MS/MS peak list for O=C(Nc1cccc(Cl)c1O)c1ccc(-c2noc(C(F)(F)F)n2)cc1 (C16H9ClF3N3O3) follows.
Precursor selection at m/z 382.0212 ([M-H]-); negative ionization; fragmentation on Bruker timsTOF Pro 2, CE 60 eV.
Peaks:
质荷比 相对强度 归属
68.9951 6 CF3-
76.0184 3 C5H2N-
86.9998 8
116.0373 39
117.0450 2 C7H5N2-
132.0086 11 C7H2NO2-
136.9963 87 C3F3N2O-
140.9981 15
167.9856 100 C7H3ClNO2-
192.0571 4
220.0509 3
241.0166 3
268.0278 3 C14H7ClN3O-
CCS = 183.4
